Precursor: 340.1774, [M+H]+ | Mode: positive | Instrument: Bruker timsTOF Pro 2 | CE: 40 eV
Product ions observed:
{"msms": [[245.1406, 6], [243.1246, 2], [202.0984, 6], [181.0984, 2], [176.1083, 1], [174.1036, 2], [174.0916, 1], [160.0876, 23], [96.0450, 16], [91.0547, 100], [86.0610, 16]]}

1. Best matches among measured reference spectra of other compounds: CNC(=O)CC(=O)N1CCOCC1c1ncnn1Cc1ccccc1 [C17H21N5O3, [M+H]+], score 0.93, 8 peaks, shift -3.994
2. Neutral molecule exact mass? 339.1695
3. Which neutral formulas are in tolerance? C13H24F3N5S (-1.0 ppm), C18H21N5O2 (+1.8 ppm), C13H22ClN9 (+4.3 ppm), C12H23F2N5O4 (-5.0 ppm), C14H27ClFN3O3 (-7.0 ppm); 33 CHNOPSFCl formulas within 10 ppm
4. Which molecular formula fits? C18H21N5O2
5. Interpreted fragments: 160.0876 C9H10N3+, 91.0547 C7H7+, 86.0610 C4H8NO+
6. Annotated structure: n1cn(Cc2ccccc2)nc1C1COCCN1Cc1cnoc1C
